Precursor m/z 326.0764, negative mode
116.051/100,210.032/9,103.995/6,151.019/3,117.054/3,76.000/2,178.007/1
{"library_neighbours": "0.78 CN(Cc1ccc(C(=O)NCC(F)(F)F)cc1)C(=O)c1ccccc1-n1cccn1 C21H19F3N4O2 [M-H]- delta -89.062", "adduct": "[M-H]-", "neutral_mass": "327.0831", "formula": "C14H12F3N3O3", "fragments": "210.032 C8H5FN3O3-, 103.995 C3F2NO-", "smiles": "COC(=O)c1cc(C(=O)NCC(F)(F)F)n(-c2ccccc2)n1", "instrument": "Bruker timsTOF Pro 2", "collision_energy": "40 eV", "ccs": "173.0"}
